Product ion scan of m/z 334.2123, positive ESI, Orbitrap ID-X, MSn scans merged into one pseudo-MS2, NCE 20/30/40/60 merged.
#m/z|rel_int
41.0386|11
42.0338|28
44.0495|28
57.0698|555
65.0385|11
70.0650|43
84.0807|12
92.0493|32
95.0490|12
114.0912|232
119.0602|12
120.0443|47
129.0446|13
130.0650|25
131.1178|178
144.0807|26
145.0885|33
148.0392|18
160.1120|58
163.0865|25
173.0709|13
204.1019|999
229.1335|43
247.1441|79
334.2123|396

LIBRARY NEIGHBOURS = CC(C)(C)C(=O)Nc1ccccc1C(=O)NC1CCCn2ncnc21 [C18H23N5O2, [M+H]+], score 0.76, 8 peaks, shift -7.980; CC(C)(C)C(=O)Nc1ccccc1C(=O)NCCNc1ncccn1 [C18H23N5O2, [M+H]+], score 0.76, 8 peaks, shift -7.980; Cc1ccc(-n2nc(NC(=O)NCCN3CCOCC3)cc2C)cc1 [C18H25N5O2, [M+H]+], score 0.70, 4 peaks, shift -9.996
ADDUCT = [M+H]+
NEUTRAL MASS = 333.2052
FORMULA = C18H27N3O3
FRAGMENTS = 204.1019 C12H14NO2+, 114.0912 C6H12NO+, 57.0698 C4H9+
GROUPS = amide, tertiary amine, benzene ring, morpholine
SMILES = C(C)(C)(C)C(=O)Nc1ccccc1C(=O)NCCN1CCOCC1
NAME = 2-[(2,2-dimethylpropanoyl)amino]-N-[2-(4-morpholinyl)ethyl]benzamide
